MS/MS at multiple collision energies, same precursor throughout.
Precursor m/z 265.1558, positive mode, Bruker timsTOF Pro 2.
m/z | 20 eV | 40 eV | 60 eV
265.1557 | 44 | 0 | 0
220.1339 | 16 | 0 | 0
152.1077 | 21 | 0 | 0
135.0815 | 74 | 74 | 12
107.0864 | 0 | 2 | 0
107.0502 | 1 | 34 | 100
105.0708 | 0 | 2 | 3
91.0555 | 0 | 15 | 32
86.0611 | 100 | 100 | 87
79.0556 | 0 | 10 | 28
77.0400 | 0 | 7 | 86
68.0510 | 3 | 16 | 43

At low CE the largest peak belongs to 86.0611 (C4H8NO+); by high CE, 107.0502 (C7H7O+) is largest.
Q: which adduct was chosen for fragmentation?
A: [M+H]+
Q: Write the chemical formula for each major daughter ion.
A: 220.1339 C13H18NO2+, 152.1077 C9H14NO+, 135.0815 C9H11O+, 107.0502 C7H7O+, 91.0555 C7H7+, 86.0611 C4H8NO+, 79.0556 C6H7+, 77.0400 C6H5+
Q: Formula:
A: C14H20N2O3
Q: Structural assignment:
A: CCOc1cccc(CNC(=O)C2CC(O)CN2)c1
Q: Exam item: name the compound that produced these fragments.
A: N-[(3-ethoxyphenyl)methyl]-4-hydroxypyrrolidine-2-carboxamide
